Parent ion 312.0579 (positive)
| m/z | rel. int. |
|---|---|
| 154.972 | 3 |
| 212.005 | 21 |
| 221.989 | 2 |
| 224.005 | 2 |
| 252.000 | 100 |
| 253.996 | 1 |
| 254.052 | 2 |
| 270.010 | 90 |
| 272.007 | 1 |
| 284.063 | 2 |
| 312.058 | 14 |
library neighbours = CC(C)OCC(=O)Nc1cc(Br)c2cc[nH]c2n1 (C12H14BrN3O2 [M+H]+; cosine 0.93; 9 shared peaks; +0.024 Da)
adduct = [M+H]+
candidate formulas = C16H7F2N3O2 (0.0 ppm), C13H14ClN3O2S (+3.5 ppm), C11H16ClFNO4P (+5.4 ppm); 71 CHNOPSFCl formulas within 10 ppm
formula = C13H14ClN3O2S
precursor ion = C13H15ClN3O2S+
fragments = 270.010 C10H9ClN3O2S+, 252.000 C10H7ClN3OS+, 212.005 C8H7ClN3S+
smiles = CC(C)OCC(=O)Nc1nsc(-c2ccccc2Cl)n1
instrument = Bruker timsTOF Pro 2
collision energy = 20 eV
ccs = 167.0
